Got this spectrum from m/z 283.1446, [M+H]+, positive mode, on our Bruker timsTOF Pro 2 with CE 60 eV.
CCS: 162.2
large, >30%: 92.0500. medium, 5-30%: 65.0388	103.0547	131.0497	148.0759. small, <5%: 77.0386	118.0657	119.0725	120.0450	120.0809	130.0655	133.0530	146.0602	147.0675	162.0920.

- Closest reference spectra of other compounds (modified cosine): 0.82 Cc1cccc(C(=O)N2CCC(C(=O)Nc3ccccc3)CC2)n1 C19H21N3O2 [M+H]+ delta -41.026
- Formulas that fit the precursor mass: C17H18N2O2 (+1.8 ppm), C16H23ClO2 (-4.7 ppm), C10H15FN8O (+7.2 ppm); 22 CHNOPSFCl formulas within 10 ppm
- Which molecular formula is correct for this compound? C17H18N2O2
- SMILES: COc1cccc2c1N(C(=O)c1cccc(C)n1)CCC2
- Name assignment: 8-methoxy-1-(6-methylpyridine-2-carbonyl)-1,2,3,4-tetrahydroquinoline
